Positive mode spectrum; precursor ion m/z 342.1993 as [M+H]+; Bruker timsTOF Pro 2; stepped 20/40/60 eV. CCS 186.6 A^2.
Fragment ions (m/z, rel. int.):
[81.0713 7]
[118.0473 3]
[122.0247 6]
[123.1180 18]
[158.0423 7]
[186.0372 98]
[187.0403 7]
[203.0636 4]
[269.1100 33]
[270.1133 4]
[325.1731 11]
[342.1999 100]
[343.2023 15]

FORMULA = C17H25F2N3O2
SMILES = CC1(C)CC(NC(=O)c2ccc(OCC(F)F)nc2)CC(C)(C)N1
